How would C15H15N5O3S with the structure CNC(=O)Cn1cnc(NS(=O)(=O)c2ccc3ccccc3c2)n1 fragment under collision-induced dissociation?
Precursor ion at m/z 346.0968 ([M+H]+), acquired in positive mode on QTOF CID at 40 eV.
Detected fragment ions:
high: 97.051 [C3H5N4+]; 127.055 [C10H7+]; 155.081; 182.072. mid: 155.061; 167.061; 191.017 [C10H7O2S+]; 196.088; 209.083; 221.083; 223.098; 275.061 [C12H11N4O2S+].
